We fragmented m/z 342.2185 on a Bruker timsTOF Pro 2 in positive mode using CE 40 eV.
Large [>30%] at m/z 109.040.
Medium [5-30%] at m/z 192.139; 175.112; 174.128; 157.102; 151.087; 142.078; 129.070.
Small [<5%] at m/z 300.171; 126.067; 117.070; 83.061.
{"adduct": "[M+H]+", "neutral_mass": "341.2103", "formula": "C20H27N3O2", "groups": "amide; benzene ring; pyrazole", "smiles": "CCC1(CNC(=O)c2cn(C(C)C)nc2C)OCCc2ccccc21"}
